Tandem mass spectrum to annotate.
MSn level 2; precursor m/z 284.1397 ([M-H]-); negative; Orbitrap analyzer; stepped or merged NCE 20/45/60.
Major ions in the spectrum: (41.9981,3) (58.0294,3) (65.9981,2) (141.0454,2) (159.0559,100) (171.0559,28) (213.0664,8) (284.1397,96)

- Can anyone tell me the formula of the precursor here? C16H18N3O2-
- Elemental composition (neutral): C16H19N3O2
- SMILES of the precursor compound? CC1CC1NC(=O)CCCc1nc2ccccc2c(=O)[nH]1
